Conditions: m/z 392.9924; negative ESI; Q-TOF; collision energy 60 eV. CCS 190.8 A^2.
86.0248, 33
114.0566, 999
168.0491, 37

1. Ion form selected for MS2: [M-H]-
2. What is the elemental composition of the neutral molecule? C16H15BrN2O3S
3. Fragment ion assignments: 114.0566 C5H8NO2-, 86.0248 C3H4NO2-
4. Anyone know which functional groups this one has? carboxylic acid, amide, benzene ring, pyrrolidine, thiazole, aryl bromide
5. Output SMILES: O=C(O)C1CCCN1C(=O)Cc1csc(-c2cccc(Br)c2)n1
